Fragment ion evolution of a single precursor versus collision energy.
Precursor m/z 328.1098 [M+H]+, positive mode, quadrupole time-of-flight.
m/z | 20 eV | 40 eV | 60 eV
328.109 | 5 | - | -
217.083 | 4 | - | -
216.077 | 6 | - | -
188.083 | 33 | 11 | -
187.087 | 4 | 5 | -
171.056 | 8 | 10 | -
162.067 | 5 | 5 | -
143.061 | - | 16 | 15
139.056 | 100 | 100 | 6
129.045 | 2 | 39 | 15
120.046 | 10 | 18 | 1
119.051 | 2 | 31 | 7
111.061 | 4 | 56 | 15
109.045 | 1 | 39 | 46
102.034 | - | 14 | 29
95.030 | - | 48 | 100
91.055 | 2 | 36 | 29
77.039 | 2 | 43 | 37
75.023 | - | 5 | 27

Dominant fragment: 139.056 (C8H8FO+) at low energy, 95.030 (C6H4F+) at high energy.
FORMULA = C17H14FN3O3
SMILES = CC(Oc1ccc(F)cc1)C(=O)Nc1nonc1-c1ccccc1
NAME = 2-(4-fluorophenoxy)-N-(4-phenyl-1,2,5-oxadiazol-3-yl)propanamide
